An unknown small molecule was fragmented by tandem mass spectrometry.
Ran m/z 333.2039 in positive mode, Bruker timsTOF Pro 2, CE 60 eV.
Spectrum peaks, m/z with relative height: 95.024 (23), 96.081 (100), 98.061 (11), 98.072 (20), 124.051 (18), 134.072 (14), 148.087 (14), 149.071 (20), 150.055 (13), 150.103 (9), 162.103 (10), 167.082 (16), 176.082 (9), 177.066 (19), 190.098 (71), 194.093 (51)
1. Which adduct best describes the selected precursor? [M+H]+
2. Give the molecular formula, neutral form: C16H24N6O2
3. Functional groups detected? alcohol, piperidine, pyrimidine
4. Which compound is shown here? 3-[(4-methyl-4H-1,2,4-triazol-3-yl)methyl]-1-[6-(propan-2-yloxy)pyrimidin-4-yl]piperidin-3-ol
5. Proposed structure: CC(C)Oc1cc(N2CCCC(O)(Cc3nncn3C)C2)ncn1
